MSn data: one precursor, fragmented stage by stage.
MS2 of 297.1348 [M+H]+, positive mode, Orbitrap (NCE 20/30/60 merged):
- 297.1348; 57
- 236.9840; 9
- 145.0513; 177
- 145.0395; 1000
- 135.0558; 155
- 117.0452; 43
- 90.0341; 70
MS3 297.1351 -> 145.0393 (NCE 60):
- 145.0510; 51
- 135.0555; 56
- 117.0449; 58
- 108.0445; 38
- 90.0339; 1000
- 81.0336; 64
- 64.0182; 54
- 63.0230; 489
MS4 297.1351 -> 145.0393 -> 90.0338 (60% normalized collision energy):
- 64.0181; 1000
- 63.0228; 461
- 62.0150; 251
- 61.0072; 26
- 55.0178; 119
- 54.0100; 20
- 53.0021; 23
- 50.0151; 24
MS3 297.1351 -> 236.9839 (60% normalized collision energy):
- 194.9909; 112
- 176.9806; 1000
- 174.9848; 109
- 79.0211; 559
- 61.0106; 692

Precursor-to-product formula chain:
C16H17N4O2+ -(C8H12N2O)-> C8H5N2O+ -(C2HNO)-> C6H4N+
- Provide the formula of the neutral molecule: C16H16N4O2
- SMILES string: Cc1cc(C2CCCN2C(=O)c2ccc3[nH]ncc3c2)no1
